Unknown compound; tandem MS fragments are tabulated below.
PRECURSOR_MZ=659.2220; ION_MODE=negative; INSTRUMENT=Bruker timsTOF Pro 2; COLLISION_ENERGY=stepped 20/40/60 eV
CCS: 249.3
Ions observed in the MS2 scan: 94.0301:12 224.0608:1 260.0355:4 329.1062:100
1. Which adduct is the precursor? [2M-H]-
2. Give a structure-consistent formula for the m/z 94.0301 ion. C5H4NO-
3. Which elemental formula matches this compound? C18H19ClN2O2
4. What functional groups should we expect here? amide; benzene ring; pyridine; aryl chloride
5. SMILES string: O=C(NC(c1cccc(Cl)c1)C1CCCC1)c1cccc(=O)[nH]1
